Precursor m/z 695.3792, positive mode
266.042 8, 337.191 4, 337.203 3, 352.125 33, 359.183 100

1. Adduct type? [2M+Na]+
2. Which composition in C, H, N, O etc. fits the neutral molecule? C20H24N4O
3. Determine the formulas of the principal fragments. 359.183 C20H24N4NaO+
4. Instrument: Bruker timsTOF Pro 2
5. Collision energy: 40 eV
6. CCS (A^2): 252.5
